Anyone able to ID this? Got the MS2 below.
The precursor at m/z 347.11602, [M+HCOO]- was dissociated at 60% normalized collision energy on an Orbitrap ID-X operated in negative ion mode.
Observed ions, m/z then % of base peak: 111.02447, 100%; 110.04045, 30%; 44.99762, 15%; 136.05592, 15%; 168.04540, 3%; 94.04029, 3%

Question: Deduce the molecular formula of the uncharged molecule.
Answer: C15H15FN4O2
Question: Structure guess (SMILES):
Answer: O=C(COc1ccc(F)cc1)NC1CN(c2cnccn2)C1
